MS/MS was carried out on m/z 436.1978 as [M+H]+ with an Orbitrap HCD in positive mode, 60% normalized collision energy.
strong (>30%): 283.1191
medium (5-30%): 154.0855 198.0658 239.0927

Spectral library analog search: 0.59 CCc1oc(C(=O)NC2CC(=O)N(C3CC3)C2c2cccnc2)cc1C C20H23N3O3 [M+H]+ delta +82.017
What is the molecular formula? C23H25N5O4
What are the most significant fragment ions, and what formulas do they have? 283.1191 C15H15N4O2+, 239.0927 C13H11N4O+, 198.0658 C11H8N3O+
Which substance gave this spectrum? 3-(3,5-DIMETHOXYPHENYL)-1-{3-[6-(MORPHOLIN-4-YL)PYRIDAZIN-3-YL]PHENYL}UREA
Structure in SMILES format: COc1cc(NC(=O)Nc2cccc(-c3ccc(N4CCOCC4)nn3)c2)cc(OC)c1
